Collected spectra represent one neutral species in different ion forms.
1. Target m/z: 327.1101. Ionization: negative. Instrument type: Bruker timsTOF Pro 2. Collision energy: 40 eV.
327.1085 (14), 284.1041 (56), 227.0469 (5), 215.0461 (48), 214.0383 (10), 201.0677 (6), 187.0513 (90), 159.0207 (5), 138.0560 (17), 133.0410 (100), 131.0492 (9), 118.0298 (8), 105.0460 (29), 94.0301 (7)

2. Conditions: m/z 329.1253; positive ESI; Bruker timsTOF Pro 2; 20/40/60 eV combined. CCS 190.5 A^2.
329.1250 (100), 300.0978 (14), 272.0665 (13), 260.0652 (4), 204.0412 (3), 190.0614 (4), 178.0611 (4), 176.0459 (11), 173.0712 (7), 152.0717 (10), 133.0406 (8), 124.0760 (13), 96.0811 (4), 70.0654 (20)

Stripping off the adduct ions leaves 328.1174 from 327.1101 as [M-H]-; 328.1180 from 329.1253 as [M+H]+.
1. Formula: C16H16N4O4
2. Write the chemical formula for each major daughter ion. from the [M-H]- precursor, 284.1041 C15H14N3O3-; 215.0461 C11H7N2O3-; 138.0560 C7H8NO2-; 133.0410 C7H5N2O-; 105.0460 C6H5N2-
3. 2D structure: O=C(Nc1ccc(-c2noc(=O)[nH]2)cc1)C1CC(=O)N(C2CC2)C1
